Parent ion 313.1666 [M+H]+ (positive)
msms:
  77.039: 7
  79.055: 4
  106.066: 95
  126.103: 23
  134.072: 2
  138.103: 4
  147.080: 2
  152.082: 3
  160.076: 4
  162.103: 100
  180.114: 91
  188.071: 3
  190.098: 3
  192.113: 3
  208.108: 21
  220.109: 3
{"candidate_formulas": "C11H26Cl2N6 (-0.9 ppm), C17H20N4O2 (+2.2 ppm), C12H21ClN8 (+5.0 ppm), C12H26FN2O4P (-6.7 ppm), C14H26F2O3S (+7.2 ppm); 31 CHNOPSFCl formulas within 10 ppm", "formula": "C17H20N4O2", "fragments": "208.108 C10H14N3O2+, 180.114 C9H14N3O+, 162.103 C9H12N3+, 160.076 C10H10NO+, 126.103 C6H12N3+, 106.066 C7H8N+, 79.055 C6H7+, 77.039 C6H5+", "diagnostic_ions": "77.039 = phenyl", "name": "N-(5-ethyl-4-methyl-1H-pyrazol-3-yl)-5-oxo-1-phenylpyrrolidine-3-carboxamide", "smiles": "CCc1[nH]nc(NC(=O)C2CC(=O)N(c3ccccc3)C2)c1C", "instrument": "Bruker timsTOF Pro 2", "collision_energy": "40 eV", "ccs": "177.3"}
